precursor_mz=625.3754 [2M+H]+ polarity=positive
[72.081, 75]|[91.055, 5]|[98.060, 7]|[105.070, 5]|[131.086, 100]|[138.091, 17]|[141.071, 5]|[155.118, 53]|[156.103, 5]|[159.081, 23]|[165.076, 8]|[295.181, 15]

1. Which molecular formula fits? C19H24N2O2
2. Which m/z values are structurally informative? 91.055 = benzyl/tropylium
3. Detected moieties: amide, lactam, benzene ring
4. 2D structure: Cc1ccc(C=CCC(=O)NCC2CC(=O)N(C3CC3)C2)cc1
5. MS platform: Bruker timsTOF Pro 2
6. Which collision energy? 60 eV
7. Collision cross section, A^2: 250.3
